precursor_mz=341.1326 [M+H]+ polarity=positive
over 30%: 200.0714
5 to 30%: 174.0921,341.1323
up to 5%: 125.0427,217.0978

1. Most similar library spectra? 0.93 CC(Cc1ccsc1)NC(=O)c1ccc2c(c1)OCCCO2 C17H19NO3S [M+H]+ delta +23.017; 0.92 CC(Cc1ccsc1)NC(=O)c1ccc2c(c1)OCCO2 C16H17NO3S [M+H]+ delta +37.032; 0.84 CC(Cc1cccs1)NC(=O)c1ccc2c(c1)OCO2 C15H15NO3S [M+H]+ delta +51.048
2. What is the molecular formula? C19H20N2O2S
3. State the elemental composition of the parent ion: C19H21N2O2S+
4. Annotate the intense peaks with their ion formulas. 200.0714 C12H10NO2+; 174.0921 C11H12NO+
5. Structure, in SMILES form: COc1ccccc1-c1c[nH]cc1C(=O)NC(C)Cc1ccsc1
6. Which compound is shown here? 4-(2-methoxyphenyl)-N-[1-(thiophen-3-yl)propan-2-yl]-1H-pyrrole-3-carboxamide
7. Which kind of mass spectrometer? Bruker timsTOF Pro 2
8. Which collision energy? 20 eV
9. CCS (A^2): 180.3
